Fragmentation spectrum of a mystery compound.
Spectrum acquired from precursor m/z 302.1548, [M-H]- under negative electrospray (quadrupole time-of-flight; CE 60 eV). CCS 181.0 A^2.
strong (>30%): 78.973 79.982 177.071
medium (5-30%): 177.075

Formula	C13H25N3O3S
Smiles	CC1CCC(NC(=O)N2CCC(CS(N)(=O)=O)CC2)C1
Name	N-(3-methylcyclopentyl)-4-(sulfamoylmethyl)piperidine-1-carboxamide
